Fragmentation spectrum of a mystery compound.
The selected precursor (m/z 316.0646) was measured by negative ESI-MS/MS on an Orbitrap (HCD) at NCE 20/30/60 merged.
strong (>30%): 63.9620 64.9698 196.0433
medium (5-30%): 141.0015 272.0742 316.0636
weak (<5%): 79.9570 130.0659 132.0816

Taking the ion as [M-H]-, the neutral mass is 316.0646 + 1.0073 = 317.0719 Da.
Accurate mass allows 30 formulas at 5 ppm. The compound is C16H15NO4S (-1.0 ppm, 10 rings plus double bonds).
Proposed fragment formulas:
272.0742 C15H14NO2S-, loss of carbon dioxide (CO2)
196.0433 C9H10NO2S-, loss of C7H4O2
141.0015 C6H5O2S-, loss of C10H9NO2
130.0659 C9H8N-, loss of C7H6O4S
64.9698 HO2S-, loss of C16H13NO2
63.9620 O2S-, loss of C16H14NO2
Possible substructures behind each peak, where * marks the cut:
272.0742 *c1cccc(S(=O)(=O)N2CCc3ccccc3C2)c1
196.0433 *S(=O)(=O)N1CCc2ccccc2C1
141.0015 *c1cccc(S(*)(=O)=O)c1
130.0659 *N1CCc2ccccc2C1
Result: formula C16H15NO4S, SMILES O=C(O)c1cccc(S(=O)(=O)N2CCc3ccccc3C2)c1
